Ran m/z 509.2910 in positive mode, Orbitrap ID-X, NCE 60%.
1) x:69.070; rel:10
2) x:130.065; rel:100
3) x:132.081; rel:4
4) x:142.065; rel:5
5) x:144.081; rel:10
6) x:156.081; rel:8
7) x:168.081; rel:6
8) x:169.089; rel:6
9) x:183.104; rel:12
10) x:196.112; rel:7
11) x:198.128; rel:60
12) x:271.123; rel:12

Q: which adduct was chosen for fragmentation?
[M+H]+
What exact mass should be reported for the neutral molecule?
508.2838
Candidate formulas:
C32H36N4O2 (-0.2 ppm), C22H42F2N6OS2 (+1.5 ppm), C22H43F3O9 (-4.3 ppm), C16H39ClF2N10O4 (+4.9 ppm); 88 CHNOPSFCl formulas within 5 ppm
Formula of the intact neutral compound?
C32H36N4O2
Determine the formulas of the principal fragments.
198.128 C14H16N+; 196.112 C14H14N+; 183.104 C13H13N+; 169.089 C12H11N+; 156.081 C11H10N+; 144.081 C10H10N+; 130.065 C9H8N+; 69.070 C5H9+
For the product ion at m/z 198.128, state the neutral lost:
C18H21N3O2
Any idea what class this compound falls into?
Indoles and derivatives / Pyrroloindoles
Identify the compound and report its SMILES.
C=CC(C)(C)C12CC3C(=O)N4C(CC5(C(C)(C)C=C)c6ccccc6NC45)C(=O)N3C1Nc1ccccc12
So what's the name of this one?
Amauromine
